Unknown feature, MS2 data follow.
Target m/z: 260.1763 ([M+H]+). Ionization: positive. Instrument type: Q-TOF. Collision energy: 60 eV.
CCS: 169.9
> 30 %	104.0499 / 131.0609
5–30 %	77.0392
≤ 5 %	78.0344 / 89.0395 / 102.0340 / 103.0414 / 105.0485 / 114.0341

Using [M+H]+, the arithmetic 260.1763 - 1.0073 gives 259.1690 Da for M.
Searched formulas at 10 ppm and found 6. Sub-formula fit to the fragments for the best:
C15H21N3O +2.2 ppm, 97%
C13H26NO2P -4.2 ppm, 57%
C14H26ClNO -4.9 ppm, 60%
C8H18FN9 +8.1 ppm, 17%
Of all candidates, C15H21N3O explains the product ions best (+2.2 ppm, RDBE 7).
Annotated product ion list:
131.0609 C8H7N2+, loss of C7H15NO
77.0392 C6H5+, loss of C9H17N3O; phenyl
Verdict: OCC1CCC(NCc2ccc3[nH]cnc3c2)CC1 (formula C15H21N3O).
